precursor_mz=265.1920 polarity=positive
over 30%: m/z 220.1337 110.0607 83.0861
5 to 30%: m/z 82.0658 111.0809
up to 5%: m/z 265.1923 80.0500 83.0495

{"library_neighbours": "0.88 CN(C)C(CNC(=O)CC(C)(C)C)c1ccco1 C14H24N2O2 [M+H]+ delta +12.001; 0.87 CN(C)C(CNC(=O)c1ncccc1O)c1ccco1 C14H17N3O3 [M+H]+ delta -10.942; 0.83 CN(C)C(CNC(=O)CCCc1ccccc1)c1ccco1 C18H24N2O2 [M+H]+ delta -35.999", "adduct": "[M+H]+", "candidate_formulas": "C12H25FN2O3 (-0.7 ppm), C14H29ClO2 (-3.3 ppm), C15H24N2O2 (+3.6 ppm), C10H25ClN6 (+6.8 ppm); 8 CHNOPSFCl formulas within 10 ppm", "formula": "C15H24N2O2", "fragments": "220.1337 C13H18NO2+, 111.0809 C7H11O+, 110.0607 C6H8NO+, 83.0861 C6H11+, 82.0658 C5H8N+", "smiles": "CN(C)C(CNC(=O)C1CCCCC1)c1ccco1", "name": "N-[2-(dimethylamino)-2-(furan-2-yl)ethyl]cyclohexanecarboxamide", "instrument": "Bruker timsTOF Pro 2", "collision_energy": "stepped 20/40/60 eV", "ccs": "164.2"}
